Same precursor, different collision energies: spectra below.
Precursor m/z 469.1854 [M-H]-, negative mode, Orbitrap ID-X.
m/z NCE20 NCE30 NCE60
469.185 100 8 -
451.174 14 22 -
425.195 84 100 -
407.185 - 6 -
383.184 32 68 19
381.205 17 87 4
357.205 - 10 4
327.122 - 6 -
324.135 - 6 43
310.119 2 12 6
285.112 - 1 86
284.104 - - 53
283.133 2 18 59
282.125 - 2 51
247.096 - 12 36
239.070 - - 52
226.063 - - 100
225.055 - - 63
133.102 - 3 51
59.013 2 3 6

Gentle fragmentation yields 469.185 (C26H29O8-) as the main ion, while stronger fragmentation makes 226.063 (C14H10O3-) the main ion.
Q: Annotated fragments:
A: 451.174 C26H27O7-; 425.195 C25H29O6-; 383.184 C23H27O5-; 381.205 C24H29O4-; 324.135 C20H20O4-; 310.119 C19H18O4-; 285.112 C17H17O4-; 284.104 C17H16O4-
Q: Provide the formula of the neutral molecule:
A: C26H30O8
Q: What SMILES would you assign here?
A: CCCCCC(=O)Cc1cc(O)cc2c1C(=O)Oc1cc(O)c(C(=O)O)c(CCCCC)c1O2
Q: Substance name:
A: Physodic acid
